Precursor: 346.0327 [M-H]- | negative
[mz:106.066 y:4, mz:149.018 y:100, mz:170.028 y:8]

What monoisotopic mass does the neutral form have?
347.0398
Molecular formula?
C15H13N3O3S2
Best-matching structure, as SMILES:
Cc1ccc(S(=O)(=O)NC(=O)Nc2nc3ccccc3s2)cc1
Instrument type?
Orbitrap ID-X
Energy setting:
60% (normalized)
